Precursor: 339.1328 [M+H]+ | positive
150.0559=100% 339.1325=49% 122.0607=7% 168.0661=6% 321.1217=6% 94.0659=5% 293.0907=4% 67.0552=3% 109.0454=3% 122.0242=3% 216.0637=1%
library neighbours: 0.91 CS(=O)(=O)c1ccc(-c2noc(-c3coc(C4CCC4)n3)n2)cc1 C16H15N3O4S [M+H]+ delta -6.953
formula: C17H17F3N2O2
neutral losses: H2O (water) to 321.1217
rdbe: 9
smiles: C(Cc1ccc(NC(=O)c2coc(C3CCC3)n2)cc1)C(F)(F)F
instrument: Bruker timsTOF Pro 2
collision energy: stepped 20/40/60 eV
